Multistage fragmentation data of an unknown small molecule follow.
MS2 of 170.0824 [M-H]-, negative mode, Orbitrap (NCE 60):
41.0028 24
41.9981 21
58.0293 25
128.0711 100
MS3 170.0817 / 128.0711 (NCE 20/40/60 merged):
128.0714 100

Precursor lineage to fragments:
C8H12NO3-, minus C2H2O gives C6H10NO2-
Q: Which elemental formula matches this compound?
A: C8H13NO3
Q: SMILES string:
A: CC(=O)NC1(C(=O)O)CCCC1
